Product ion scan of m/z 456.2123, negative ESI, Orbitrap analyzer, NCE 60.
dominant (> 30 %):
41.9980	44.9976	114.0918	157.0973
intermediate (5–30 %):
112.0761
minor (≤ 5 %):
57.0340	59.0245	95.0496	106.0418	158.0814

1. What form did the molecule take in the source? [M+HCOO]-
2. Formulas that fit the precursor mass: C23H32ClF2NO (+0.1 ppm), C14H28F3N9S (+0.1 ppm), C17H38N3O2PS2 (-0.5 ppm), C20H39Cl2NOS (+2.8 ppm), C23H29N3O4 (-4.2 ppm); 39 CHNOPSFCl formulas within 5 ppm
3. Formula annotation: C23H29N3O4
4. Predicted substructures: methoxy, urea, carbamate, benzene ring
5. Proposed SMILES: COc1ccc(CCNC(=O)NC2CCCC(OC(=O)Nc3ccccc3)C2)cc1
